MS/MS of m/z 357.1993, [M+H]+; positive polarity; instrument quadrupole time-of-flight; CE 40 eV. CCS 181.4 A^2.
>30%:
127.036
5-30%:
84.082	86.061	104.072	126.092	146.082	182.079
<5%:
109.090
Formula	C18H26F2N2O3
Smiles	c1(F)ccc(CN2CC(COCC(=O)N(C)C)OC(C)(C)C2)c(F)c1
Name	2-({4-[(2,4-difluorophenyl)methyl]-6,6-dimethylmorpholin-2-yl}methoxy)-N,N-dimethylacetamide
